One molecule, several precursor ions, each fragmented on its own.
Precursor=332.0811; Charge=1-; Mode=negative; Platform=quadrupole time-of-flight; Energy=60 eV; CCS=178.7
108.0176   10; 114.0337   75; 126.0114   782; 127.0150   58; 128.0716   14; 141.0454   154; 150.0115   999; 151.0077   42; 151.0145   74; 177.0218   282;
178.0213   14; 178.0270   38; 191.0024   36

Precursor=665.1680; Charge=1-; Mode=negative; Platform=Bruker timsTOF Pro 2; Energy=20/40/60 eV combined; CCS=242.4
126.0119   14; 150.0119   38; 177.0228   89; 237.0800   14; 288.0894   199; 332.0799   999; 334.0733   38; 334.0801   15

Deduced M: 333.0884 from 332.0811 as [M-H]-, 333.0876 from 665.1680 as [2M-H]-.
Question: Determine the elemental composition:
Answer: C16H16ClN3O3
Question: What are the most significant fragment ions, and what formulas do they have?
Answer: from the [2M-H]- precursor, 332.0799 C16H15ClN3O3-, 177.0228 C9H6ClN2-
Question: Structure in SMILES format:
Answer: O=C(O)C1CCCN(C(=O)c2cnn(-c3cccc(Cl)c3)c2)C1
